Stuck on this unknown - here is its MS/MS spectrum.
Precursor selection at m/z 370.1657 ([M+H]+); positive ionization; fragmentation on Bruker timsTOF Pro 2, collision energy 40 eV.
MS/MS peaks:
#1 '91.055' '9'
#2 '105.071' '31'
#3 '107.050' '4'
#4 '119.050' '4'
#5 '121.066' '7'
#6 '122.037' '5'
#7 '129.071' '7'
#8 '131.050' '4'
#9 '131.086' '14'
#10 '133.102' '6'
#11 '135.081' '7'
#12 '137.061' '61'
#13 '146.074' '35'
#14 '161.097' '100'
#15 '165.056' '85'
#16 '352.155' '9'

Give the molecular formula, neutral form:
C21H23NO5
SMILES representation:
COc1cc(C2(C(=O)NCc3ccc(C(=O)O)c(OC)c3)CC2)ccc1C
